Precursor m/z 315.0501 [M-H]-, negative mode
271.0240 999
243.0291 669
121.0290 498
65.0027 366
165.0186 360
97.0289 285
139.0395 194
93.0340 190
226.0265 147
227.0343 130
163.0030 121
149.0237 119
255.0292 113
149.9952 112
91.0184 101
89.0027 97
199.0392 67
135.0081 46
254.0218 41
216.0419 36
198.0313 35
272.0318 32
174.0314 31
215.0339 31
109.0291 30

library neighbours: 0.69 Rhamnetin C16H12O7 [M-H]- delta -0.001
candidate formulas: C11H12F4O6 (+1.2 ppm), C16H12O7 (-2.9 ppm), C12H17ClN4S2 (-3.0 ppm), C9H17O10P (+4.6 ppm); 42 CHNOPSFCl formulas within 5 ppm
formula: C16H12O7
precursor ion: C16H11O7-
fragments: 271.0240 C14H7O6-, 255.0292 C14H7O5-, 165.0186 C8H5O4-, 163.0030 C8H3O4-, 149.0237 C8H5O3-, 93.0340 C6H5O-, 91.0184 C6H3O-, 89.0027 C6HO-
rdbe: 11
np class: Shikimates and Phenylpropanoids > Flavonoids
smiles: COc1cc(O)cc2oc(-c3ccc(O)c(O)c3)c(O)c(=O)c12
name: Azaleatin
reported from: Rhododendron luteum, Rhododendron dauricum, Carya illinoinensis, among others
instrument: Orbitrap ID-X
collision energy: NCE 60%
